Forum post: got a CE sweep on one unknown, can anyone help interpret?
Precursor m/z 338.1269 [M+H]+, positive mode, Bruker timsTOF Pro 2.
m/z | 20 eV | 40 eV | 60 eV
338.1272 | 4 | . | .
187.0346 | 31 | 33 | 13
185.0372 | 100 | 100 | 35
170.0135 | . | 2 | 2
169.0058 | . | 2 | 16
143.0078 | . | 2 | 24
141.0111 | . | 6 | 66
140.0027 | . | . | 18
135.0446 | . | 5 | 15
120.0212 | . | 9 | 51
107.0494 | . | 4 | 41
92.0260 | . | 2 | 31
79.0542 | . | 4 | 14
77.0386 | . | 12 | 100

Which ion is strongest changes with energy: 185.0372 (C9H10ClO2+) at the low end, 77.0386 (C6H5+) at the high end.
Which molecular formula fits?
C16H20ClN3O3
Candidate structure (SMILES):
C1(c2nc(C)no2)CCN(Cc2cc(Cl)c(OC)c(OC)c2)C1
